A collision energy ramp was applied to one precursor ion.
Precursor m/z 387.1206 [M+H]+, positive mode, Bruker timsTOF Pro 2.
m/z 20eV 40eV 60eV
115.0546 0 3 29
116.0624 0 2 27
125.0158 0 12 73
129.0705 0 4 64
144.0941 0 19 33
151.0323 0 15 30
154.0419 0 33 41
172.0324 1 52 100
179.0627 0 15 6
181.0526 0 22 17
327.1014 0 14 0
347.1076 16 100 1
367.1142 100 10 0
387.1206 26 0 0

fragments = 367.1142 C17H18ClF2N4O+, 347.1076 C17H17ClFN4O+, 327.1014 C17H16ClN4O+, 181.0526 C9H10ClN2+, 179.0627 C11H12Cl+, 125.0158 C7H6Cl+, 115.0546 C9H7+
formula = C17H18ClF3N4O
smiles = Cn1cc(NC(=O)N2CCC(c3cccc(Cl)c3)CC2)c(C(F)(F)F)n1
